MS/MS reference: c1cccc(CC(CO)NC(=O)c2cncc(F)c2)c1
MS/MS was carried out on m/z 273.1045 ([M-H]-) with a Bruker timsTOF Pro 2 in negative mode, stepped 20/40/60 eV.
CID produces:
strong	139.031 [C6H4FN2O-], 96.026 [C5H3FN-], 273.105 [C15H14FN2O2-]
medium	165.047 [C8H6FN2O-], 76.019 [C5H2N-]
weak	243.095 [C14H12FN2O-]
